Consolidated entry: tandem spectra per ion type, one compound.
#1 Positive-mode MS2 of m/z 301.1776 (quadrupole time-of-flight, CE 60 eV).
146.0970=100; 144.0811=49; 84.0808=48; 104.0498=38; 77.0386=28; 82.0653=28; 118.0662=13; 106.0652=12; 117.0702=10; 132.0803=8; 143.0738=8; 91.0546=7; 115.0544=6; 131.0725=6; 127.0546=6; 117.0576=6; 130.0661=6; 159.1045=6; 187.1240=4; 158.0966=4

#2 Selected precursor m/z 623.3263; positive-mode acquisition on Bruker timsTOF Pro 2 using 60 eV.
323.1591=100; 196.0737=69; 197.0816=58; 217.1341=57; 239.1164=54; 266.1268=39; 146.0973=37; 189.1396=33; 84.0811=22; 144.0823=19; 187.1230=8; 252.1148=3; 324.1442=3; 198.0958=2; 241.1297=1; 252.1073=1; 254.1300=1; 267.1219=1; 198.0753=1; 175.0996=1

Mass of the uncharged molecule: 300.1703 from 301.1776 as [M+H]+; 300.1685 from 623.3263 as [2M+Na]+.
Best-fit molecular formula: C15H20N6O
Main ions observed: from the [2M+Na]+ precursor, 323.1591 C15H20N6NaO+, 239.1164 C13H16N2NaO+, 217.1341 C13H17N2O+, 196.0737 C11H11NNaO+, 146.0973 C10H12N+
Output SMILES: CN(Cc1nnnn1C)C1CCCN(c2ccccc2)C1=O
